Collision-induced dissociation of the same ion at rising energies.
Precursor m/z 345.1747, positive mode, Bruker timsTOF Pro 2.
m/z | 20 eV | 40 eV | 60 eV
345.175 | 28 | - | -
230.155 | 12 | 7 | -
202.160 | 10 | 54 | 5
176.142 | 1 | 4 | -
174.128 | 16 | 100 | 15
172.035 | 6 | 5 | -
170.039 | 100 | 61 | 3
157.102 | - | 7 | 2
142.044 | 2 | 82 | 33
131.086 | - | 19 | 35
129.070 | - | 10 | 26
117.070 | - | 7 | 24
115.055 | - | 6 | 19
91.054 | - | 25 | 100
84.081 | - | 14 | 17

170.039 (C6H8N3OS+) rules the low-energy spectrum, and 91.054 (C7H7+) rules the high-energy one.
1. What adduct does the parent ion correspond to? [M+H]+
2. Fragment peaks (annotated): 230.155 C15H20NO+, 202.160 C14H20N+, 174.128 C12H16N+, 170.039 C6H8N3OS+, 142.044 C5H8N3S+, 131.086 C10H11+, 129.070 C10H9+, 117.070 C9H9+
3. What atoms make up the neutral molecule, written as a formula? C18H24N4OS
4. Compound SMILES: c1ccc(CC2CCCCN2C(=O)C(C)Sc2nncn2C)cc1
